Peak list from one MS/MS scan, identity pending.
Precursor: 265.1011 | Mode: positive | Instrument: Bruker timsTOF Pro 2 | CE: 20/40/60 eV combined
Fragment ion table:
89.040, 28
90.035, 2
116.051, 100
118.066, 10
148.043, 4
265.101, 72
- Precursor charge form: [M+H]+
- Formula: C13H16N2O2S
- Does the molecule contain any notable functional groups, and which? tertiary amine, nitrile, benzene ring
- What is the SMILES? N#Cc1ccccc1CN1CCCS(=O)(=O)CC1
